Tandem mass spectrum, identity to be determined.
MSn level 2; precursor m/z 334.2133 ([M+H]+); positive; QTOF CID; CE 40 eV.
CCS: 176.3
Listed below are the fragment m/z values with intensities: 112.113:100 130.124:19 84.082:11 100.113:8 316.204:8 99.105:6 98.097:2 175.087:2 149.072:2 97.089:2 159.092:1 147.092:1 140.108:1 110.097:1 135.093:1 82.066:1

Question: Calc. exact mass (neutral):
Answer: 333.2052
Question: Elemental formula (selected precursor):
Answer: C18H28N3O3+
Question: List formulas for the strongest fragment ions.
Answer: 316.204 C18H26N3O2+; 130.124 C7H16NO+; 112.113 C7H14N+; 100.113 C6H14N+; 99.105 C6H13N+; 84.082 C5H10N+
Question: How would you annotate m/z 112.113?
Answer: C7H14N+
Question: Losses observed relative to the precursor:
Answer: H2O (water) to 316.204
Question: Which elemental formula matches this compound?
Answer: C18H27N3O3
Question: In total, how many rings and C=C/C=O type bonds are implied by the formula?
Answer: 7
Question: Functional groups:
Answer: amide; lactam; alcohol; tertiary amine; benzene ring
Question: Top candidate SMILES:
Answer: CCN(CC(=O)N1c2ccccc2NC(=O)CC1C)CC(C)(C)O
